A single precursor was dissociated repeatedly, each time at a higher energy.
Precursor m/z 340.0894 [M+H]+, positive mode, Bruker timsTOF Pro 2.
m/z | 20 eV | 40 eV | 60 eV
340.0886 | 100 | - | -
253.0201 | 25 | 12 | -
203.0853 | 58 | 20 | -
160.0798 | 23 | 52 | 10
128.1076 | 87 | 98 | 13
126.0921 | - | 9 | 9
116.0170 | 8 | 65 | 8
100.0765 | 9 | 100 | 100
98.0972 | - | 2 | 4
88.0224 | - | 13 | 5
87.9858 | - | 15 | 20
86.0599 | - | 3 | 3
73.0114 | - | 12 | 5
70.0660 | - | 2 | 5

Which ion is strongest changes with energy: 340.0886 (C15H19ClN3O2S+) at the low end, 100.0765 (C5H10NO+) at the high end.
fragments: 253.0201 C11H10ClN2OS+, 160.0798 C7H14NOS+, 128.1076 C7H14NO+, 100.0765 C5H10NO+, 88.0224 C3H6NS+, 73.0114 C3H5S+
formula: C15H18ClN3O2S
smiles: Clc1ccccc1-c1nnc(SCCCN2CCOCC2)o1
